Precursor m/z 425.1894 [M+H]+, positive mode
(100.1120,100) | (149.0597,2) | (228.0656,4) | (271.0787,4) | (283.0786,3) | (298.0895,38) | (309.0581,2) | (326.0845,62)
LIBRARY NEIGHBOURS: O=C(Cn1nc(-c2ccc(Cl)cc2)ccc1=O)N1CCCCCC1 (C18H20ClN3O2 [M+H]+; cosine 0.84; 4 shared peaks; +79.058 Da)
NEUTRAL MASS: 424.1821
CANDIDATE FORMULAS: C24H28N2O3S (+0.1 ppm), C17H34ClN4O2PS (-1.7 ppm), C21H26F2N2O5 (+2.7 ppm), C25H29O4P (+4.2 ppm), C20H27F2N4O2P (-4.4 ppm); 77 CHNOPSFCl formulas within 5 ppm
FORMULA: C24H28N2O3S
PRECURSOR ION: C24H29N2O3S+
RDBE: 12
SMILES: Cc1cc(C)c2c(=O)cc(C(=O)NCC(c3cccs3)N3CCCCCC3)oc2c1
INSTRUMENT: Orbitrap ID-X
COLLISION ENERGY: 30% (normalized)
